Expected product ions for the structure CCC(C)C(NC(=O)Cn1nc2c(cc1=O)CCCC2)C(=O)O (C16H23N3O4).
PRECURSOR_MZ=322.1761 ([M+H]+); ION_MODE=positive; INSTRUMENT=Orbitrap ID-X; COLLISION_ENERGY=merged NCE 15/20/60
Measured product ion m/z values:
135.0681 (4, C8H9NO+), 135.0919 (11, C8H11N2+), 163.0868 (76, C9H11N2O+), 181.0975 (3), 191.0815 (100, C10H11N2O2+), 322.1764 (4, C16H24N3O4+)
